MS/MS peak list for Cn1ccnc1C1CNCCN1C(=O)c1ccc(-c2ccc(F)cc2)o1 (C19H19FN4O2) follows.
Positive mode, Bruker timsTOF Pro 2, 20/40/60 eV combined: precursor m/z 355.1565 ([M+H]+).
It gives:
{"msms": [[83.0609, 199], [95.0612, 22], [97.0765, 436], [107.0606, 39], [109.0756, 46], [124.0873, 66], [133.0452, 838], [150.1029, 34], [189.0351, 784], [193.1087, 32], [232.0771, 187], [259.0882, 56], [271.0881, 22], [273.1039, 226], [337.1463, 64], [355.1570, 1000]]}
CCS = 187.1
